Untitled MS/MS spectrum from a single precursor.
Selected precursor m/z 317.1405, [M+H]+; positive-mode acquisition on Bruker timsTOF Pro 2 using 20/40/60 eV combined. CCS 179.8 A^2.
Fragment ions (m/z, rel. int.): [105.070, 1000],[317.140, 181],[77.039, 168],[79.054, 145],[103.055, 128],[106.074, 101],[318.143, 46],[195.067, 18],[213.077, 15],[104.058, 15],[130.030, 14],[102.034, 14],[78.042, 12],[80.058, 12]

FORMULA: C19H16N4O
SMILES: N#Cc1ccc(C(=O)Nc2ccnn2CCc2ccccc2)cc1
